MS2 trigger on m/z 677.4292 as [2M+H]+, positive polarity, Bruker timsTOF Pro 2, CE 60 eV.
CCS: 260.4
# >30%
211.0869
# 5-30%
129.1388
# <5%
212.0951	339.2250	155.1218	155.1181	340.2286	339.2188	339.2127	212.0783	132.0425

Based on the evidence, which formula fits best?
C20H26N4O
Which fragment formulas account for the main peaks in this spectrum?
211.0869 C13H11N2O+, 129.1388 C7H17N2+
Substructures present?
amide; tertiary amine; aniline nitrogen; benzene ring; pyridine; piperazine
Annotation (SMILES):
CC(C)N1CCN(C(=O)c2ccccc2NCc2cccnc2)CC1
